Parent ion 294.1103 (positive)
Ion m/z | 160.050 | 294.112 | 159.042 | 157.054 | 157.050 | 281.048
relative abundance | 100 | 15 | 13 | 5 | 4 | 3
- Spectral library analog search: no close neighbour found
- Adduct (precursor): [M+Na]+
- Possible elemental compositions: C16H17NO3 (+0.9 ppm), C14H19F2NS (+1.7 ppm), C11H18ClN5O (+4.0 ppm); 22 CHNOPSFCl formulas within 10 ppm
- Provide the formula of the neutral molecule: C16H17NO3
- SMILES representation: COc1cc(C)ccc1OCc1ccc(C(N)=O)cc1
- Instrument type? Bruker timsTOF Pro 2
- Which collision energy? 20 eV
- Collision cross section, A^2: 163.1
